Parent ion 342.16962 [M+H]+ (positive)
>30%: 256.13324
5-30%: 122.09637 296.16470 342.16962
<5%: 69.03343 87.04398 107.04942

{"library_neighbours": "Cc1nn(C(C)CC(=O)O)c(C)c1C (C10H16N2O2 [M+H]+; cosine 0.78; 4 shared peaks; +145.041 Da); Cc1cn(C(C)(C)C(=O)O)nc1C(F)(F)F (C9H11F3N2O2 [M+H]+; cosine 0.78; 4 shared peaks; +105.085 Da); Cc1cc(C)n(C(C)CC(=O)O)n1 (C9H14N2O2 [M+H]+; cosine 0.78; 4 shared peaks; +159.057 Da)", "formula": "C20H23NO4", "fragments": "296.16470 C19H22NO2+; 256.13324 C16H18NO2+; 122.09637 C8H12N+", "smiles": "Cc1cc(C)cc(NC(=O)Cc2ccc(OC(C)(C)C(=O)O)cc2)c1", "name": "Efaproxiral", "instrument": "Orbitrap ID-X", "collision_energy": "20% (normalized)"}
